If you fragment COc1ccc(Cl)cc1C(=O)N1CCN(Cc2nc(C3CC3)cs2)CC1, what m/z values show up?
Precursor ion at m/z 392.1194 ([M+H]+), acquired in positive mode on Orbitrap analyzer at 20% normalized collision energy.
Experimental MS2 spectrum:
    138.0370,36 <C7H8NS+>
    169.0051,23 <C8H6ClO2+>
    212.0474,3 <C10H11ClNO2+>
    267.0897,36 <C13H16ClN2O2+>
    392.1195,100 <C19H23ClN3O2S+>
